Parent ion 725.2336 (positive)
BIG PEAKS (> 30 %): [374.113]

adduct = [2M+Na]+
formula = C19H17N3O4
instrument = Bruker timsTOF Pro 2
collision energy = 40 eV
ccs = 266.5
